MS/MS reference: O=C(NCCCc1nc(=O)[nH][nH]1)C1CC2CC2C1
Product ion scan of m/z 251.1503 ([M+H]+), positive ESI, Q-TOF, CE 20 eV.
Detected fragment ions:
[
79.0539/0.04 C6H7+
81.0698/0.52 C6H9+
109.0649/0.13 C7H9O+
126.0669/0.52 C5H8N3O+
143.0932/1.00 C5H11N4O+
161.0957/0.03
169.0714/0.05 C6H9N4O2+
233.1376/0.03 C12H17N4O+
251.1504/0.48 C12H19N4O2+
]
CCS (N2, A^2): 162.4
